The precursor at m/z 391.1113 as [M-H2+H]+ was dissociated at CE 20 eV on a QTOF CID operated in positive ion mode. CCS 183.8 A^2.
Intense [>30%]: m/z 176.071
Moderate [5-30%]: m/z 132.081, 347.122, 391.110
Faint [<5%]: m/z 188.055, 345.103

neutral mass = 392.1195
precursor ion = C22H19N2O3S+
formula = C22H20N2O3S
rdbe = 14
smiles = O=C(O)C1CN(C(=O)Cc2csc(Cc3ccccc3)n2)Cc2ccccc21
